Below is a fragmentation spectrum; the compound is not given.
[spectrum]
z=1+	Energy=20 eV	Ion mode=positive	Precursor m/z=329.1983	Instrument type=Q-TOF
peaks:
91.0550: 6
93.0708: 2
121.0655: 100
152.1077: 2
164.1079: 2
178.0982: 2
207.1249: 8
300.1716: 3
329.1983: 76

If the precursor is [M+H]+, then M = 329.1983 - 1.0073 = 328.1910 Da.
Mass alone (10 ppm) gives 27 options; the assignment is C18H24N4O2, error +3.3 ppm, RDBE 9.
So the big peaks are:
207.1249 C10H15N4O+, loss of C8H10O
121.0655 C8H9O+, loss of C10H16N4O
91.0550 C7H7+, loss of C11H18N4O2; benzyl/tropylium
Bond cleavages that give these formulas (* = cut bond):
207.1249 *N(C)C(=O)C1CNCC1c1cnn(C)c1
121.0655 *Cc1ccccc1OC
91.0550 *Cc1ccccc1*
Taken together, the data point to COc1ccccc1CN(C)C(=O)C1CNCC1c1cnn(C)c1 (C18H24N4O2).
